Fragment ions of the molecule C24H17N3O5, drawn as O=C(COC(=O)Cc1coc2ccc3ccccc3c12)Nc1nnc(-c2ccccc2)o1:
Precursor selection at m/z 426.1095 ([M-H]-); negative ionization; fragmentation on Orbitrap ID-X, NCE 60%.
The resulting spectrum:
99.0195 1000 / 145.0401 144 [C8H5N2O-] / 160.0508 106 [C8H6N3O-] / 161.0354 230
